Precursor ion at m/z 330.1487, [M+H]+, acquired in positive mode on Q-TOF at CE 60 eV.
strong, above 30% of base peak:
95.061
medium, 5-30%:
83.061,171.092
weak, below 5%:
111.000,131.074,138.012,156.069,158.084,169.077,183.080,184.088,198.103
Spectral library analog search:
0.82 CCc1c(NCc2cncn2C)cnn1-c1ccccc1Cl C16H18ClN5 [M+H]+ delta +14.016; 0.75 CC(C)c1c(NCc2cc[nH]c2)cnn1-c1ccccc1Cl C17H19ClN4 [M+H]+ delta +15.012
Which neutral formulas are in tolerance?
C17H20ClN5 (+2.1 ppm), C15H19N7S (-2.6 ppm), C13H25ClFNO5 (+2.7 ppm), C15H24NO5P (+6.7 ppm); 47 CHNOPSFCl formulas within 10 ppm
Which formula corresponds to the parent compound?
C17H20ClN5
Elemental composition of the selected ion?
C17H21ClN5+
To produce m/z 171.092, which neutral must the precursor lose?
C6H10ClN3
Putative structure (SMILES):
CC(C)c1c(NCc2nccn2C)cnn1-c1ccccc1Cl
